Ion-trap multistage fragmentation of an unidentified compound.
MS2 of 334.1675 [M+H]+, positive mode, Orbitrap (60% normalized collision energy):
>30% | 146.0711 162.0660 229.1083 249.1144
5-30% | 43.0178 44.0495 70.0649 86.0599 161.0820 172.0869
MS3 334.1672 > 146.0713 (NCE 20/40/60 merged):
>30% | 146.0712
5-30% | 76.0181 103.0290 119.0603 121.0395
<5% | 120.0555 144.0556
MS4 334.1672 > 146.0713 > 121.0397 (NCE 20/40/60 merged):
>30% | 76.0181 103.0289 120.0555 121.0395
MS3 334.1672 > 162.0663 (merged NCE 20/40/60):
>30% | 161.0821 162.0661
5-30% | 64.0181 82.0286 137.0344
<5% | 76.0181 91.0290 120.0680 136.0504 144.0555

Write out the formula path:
C16H21FN5O2+ -(C8H13FN2O2)-> C8H8N3+
- MolecularFormula: C16H20FN5O2
- Identify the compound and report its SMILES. o1nc(-c2ccnc(N3CCN(C(C)=O)CC3)c2)nc1C(C)(C)F
